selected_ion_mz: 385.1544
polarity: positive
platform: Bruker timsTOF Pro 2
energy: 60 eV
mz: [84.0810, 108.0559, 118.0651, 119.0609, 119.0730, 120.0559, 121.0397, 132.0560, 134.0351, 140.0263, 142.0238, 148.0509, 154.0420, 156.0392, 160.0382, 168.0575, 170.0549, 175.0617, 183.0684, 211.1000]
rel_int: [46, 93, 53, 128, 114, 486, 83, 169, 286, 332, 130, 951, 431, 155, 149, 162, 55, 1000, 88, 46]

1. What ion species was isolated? [M+H]+
2. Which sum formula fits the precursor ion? C19H22ClN6O+
3. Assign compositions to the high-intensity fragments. 175.0617 C8H7N4O+, 168.0575 C9H11ClN+, 154.0420 C8H9ClN+, 148.0509 C7H6N3O+, 140.0263 C7H7ClN+, 134.0351 C6H4N3O+, 132.0560 C7H6N3+, 120.0559 C6H6N3+
4. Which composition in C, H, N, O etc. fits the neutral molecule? C19H21ClN6O
5. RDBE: 12
6. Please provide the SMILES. Cn1cc(-c2n[nH]cc2C(=O)N2CCCN(c3ccccc3Cl)CC2)cn1
